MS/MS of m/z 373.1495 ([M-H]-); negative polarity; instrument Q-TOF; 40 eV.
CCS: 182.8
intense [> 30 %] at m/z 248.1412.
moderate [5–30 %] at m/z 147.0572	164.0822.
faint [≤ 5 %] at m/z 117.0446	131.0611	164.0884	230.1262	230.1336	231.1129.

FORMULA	C16H21F3N4O3
SMILES	O=C(CNc1ccccc1N1CCC(O)CC1)NC(=O)NCC(F)(F)F
NAME	1-(2-{[2-(4-hydroxypiperidin-1-yl)phenyl]amino}acetyl)-3-(2,2,2-trifluoroethyl)urea
